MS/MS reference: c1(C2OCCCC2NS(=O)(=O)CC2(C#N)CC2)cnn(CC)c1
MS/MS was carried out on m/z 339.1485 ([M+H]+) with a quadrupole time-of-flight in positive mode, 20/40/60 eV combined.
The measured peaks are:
339.1488 100
98.0608 68
97.0766 58
179.1181 52
243.0802 30
161.1082 19
178.1103 18
109.0767 16
125.0718 13
70.0652 12
83.0494 11
195.1366 11
80.0498 11
149.0713 10
CCS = 175.1
